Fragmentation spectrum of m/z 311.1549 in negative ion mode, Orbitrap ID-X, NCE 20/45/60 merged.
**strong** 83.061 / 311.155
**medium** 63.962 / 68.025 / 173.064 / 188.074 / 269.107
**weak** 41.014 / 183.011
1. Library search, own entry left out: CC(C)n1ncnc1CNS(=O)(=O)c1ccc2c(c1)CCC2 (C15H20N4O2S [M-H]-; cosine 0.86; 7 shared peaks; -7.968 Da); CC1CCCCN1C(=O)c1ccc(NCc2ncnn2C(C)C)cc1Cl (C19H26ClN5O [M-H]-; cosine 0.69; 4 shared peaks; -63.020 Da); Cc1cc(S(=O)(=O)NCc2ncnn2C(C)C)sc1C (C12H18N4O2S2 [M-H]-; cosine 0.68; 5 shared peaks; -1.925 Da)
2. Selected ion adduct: [M-H]-
3. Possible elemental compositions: C15H30Cl2O2 (-0.3 ppm), C14H24N4O2S (+0.6 ppm), C14H21F5N2 (-1.0 ppm); 14 CHNOPSFCl formulas within 5 ppm
4. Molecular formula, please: C14H24N4O2S
5. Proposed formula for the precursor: C14H23N4O2S-
6. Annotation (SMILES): CC(C)n1ncnc1CNS(=O)(=O)CC12CCC(CC1)C2
